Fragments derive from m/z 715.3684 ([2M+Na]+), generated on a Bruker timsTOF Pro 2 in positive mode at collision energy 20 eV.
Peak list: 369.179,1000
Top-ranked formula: C19H26N2O4
What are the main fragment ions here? 369.179 C19H26N2NaO4+
